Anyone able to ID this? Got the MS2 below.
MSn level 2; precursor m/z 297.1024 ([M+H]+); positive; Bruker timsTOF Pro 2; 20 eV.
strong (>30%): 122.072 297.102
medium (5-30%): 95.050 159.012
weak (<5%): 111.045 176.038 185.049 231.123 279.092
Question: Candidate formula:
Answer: C12H16N4O3S
Question: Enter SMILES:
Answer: Cc1cc(S(=O)(=O)NC2CCCn3ncnc32)c(C)o1
